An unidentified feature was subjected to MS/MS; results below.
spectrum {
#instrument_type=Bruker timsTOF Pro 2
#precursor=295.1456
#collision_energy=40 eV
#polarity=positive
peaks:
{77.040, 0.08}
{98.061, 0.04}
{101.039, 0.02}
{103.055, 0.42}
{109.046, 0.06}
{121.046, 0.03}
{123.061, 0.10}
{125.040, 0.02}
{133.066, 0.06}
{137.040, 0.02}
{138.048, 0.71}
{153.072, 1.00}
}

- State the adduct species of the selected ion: [M+H]+
- Which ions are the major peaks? 153.072 C9H10FO+; 138.048 C8H7FO+; 123.061 C8H8F+
- Deduce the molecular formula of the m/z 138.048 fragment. C8H7FO+
- What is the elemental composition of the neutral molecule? C15H19FN2O3
- What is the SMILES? O=C1CC(C(=O)NC(C)c2cc(F)ccc2OC)CN1C
